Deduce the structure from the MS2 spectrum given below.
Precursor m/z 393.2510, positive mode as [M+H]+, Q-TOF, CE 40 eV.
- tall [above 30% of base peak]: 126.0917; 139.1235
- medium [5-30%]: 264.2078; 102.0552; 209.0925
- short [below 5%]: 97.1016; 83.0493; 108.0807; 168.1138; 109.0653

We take [M+H]+, so the intact neutral weighs 393.2510 - 1.0073 = 392.2437 Da.
At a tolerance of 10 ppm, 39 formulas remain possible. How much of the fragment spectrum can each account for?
C13H32N10O2S +1.7 ppm, 100%
C18H29FN8O -2.8 ppm, 100%
C20H32N4O4 +3.5 ppm, 100%
Tied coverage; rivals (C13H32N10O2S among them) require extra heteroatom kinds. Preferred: C20H32N4O4, +3.5 ppm, RDBE 7.
So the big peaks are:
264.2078 C15H26N3O+, loss of C5H7NO3
209.0925 C10H13N2O3+, loss of C10H20N2O
139.1235 C8H15N2+, loss of C12H18N2O4
126.0917 C7H12NO+, loss of C13H21N3O3
102.0552 C4H8NO2+, loss of C16H25N3O2
97.1016 C7H13+, loss of C13H20N4O4
83.0493 C5H7O+, loss of C15H26N4O3
The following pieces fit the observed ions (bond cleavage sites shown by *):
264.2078 *N1CCCC(Cc2nc(C3CCCCCC3)no2)C1
209.0925 *COC(=O)NCC(=O)N1CCCC(C*)C1
102.0552 *CNC(=O)OCC
97.1016 *C1CCCCCC1
These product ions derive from CCOC(=O)NCC(=O)N1CCCC(Cc2nc(C3CCCCCC3)no2)C1, molecular formula C20H32N4O4.
